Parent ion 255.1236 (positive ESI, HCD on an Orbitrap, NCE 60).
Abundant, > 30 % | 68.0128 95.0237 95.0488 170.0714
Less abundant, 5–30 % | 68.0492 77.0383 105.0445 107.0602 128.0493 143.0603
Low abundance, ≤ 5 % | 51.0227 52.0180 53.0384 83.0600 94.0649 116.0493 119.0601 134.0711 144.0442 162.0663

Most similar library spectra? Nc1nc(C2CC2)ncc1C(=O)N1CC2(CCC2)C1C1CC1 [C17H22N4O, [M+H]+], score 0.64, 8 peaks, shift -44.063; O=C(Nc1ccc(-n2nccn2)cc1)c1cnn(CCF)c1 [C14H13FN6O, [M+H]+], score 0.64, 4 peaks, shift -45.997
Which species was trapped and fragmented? [M+H]+
Monoisotopic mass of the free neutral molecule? 254.1168
Formula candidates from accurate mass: C14H22S2 (+0.1 ppm), C10H19FO6 (-1.0 ppm), C14H14N4O (-1.7 ppm), C6H16ClFN8 (-2.9 ppm), C11H23FOS2 (-4.4 ppm); 9 CHNOPSFCl formulas within 5 ppm
Q: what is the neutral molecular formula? C14H14N4O
What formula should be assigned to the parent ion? C14H15N4O+
Structural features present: amide, benzene ring, pyrimidine
Suggested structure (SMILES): Nc1nc(C2CC2)ncc1C(=O)Nc1ccccc1
